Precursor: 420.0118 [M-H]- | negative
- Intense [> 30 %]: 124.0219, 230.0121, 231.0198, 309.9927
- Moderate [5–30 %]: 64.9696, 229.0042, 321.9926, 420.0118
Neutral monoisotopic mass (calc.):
421.0200
Elemental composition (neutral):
C15H14F3N3O2S3
Propose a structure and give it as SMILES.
Cc1sc(-c2cc(C(F)(F)F)[nH]n2)cc1S(=O)(=O)NCCc1cccs1
Give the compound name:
2-METHYL-N-[2-(THIOPHEN-2-YL)ETHYL]-5-[5-(TRIFLUOROMETHYL)-1H-PYRAZOL-3-YL]THIOPHENE-3-SULFONAMIDE
Instrument:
Orbitrap ID-X
CE:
45% (normalized)
